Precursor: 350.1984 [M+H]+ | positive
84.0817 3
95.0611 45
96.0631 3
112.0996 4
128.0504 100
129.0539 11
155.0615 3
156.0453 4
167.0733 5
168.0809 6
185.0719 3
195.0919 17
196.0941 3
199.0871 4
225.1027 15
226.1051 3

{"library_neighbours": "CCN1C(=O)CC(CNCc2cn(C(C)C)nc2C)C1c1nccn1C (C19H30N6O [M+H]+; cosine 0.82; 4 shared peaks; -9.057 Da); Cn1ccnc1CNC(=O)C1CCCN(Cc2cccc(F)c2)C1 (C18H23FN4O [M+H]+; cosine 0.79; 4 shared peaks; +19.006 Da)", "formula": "C20H23N5O", "fragments": "195.0919 C13H11N2+, 128.0504 C9H6N+, 95.0611 C5H7N2+", "rdbe": "12", "groups": "amide, tertiary amine, benzene ring, pyridine, imidazole", "smiles": "Cn1ccnc1CN1CCCN(C(=O)c2ccc3ccccc3n2)CC1", "instrument": "Bruker timsTOF Pro 2", "collision_energy": "60 eV", "ccs": "181.0"}
